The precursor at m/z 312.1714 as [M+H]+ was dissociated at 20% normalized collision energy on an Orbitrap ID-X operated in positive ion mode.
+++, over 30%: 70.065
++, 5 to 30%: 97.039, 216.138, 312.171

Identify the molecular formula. C18H21N3O2
Molecular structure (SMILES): Cc1cccc(CCC(=O)N2CCC(Oc3ncccn3)C2)c1
